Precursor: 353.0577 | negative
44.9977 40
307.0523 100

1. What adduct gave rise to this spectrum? [M+HCOO]-
2. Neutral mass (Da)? 308.0596
3. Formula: C14H14Cl2N4
4. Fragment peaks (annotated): 307.0523 C14H13Cl2N4-
5. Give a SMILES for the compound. Clc1ccc(N2CCC(Nc3cnccn3)C2)cc1Cl
6. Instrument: Orbitrap ID-X
7. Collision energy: NCE 15%
